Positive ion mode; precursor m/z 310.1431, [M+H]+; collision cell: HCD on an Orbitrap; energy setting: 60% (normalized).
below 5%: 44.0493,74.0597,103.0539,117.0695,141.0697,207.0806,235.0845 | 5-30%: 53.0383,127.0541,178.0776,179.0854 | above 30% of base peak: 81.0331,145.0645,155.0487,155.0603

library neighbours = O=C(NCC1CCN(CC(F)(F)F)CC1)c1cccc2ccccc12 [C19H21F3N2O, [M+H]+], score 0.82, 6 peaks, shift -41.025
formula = C19H19NO3
smiles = COCCN(Cc1ccoc1)C(=O)c1cccc2ccccc12
